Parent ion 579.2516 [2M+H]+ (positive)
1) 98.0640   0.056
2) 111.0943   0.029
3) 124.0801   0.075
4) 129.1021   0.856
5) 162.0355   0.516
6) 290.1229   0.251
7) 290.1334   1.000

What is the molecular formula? C15H16FN3O2
Annotated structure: CNC(=O)C1CCN(C(=O)c2c[nH]c3cccc(F)c23)C1
Instrument: Bruker timsTOF Pro 2
Which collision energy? stepped 20/40/60 eV
Collision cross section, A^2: 225.2
